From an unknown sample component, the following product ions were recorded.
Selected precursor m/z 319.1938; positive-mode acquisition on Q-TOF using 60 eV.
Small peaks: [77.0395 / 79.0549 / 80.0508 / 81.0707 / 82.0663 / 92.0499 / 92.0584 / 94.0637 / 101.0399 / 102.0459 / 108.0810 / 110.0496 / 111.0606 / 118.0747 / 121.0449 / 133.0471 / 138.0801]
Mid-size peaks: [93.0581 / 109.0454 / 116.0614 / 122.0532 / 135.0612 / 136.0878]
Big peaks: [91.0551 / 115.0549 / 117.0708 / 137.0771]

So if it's [M+H]+, the molecule itself is 319.1938 - 1.0073 = 318.1865 Da.
Got 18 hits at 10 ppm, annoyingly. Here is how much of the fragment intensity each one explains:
C19H27ClN2 +0.8 ppm, 62%
C17H23FN4O +2.9 ppm, 92%
C17H26N4S -4.1 ppm, 65%
C20H22N4 +6.5 ppm, 65%
The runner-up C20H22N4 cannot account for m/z 137.0771, which C17H23FN4O explains as C9H10F+.
The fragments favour C17H23FN4O (+2.9 ppm; RDBE 8).
Major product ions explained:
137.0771 C9H10F+, loss of C8H14N4O
135.0612 C9H8F+, loss of C8H16N4O
122.0532 C8H7F+, loss of C9H17N4O
109.0454 C7H6F+, loss of C10H18N4O; fluorobenzyl
81.0707 C6H9+, loss of C11H15FN4O
The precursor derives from 4-({1-[(1R)-1-(4-fluoro-2-methylphenyl)ethyl]-1H-1,2,3-triazol-4-yl}methyl)piperidin-4-ol (C17H23FN4O), SMILES Cc1cc(F)ccc1C(C)n1cc(CC2(O)CCNCC2)nn1.
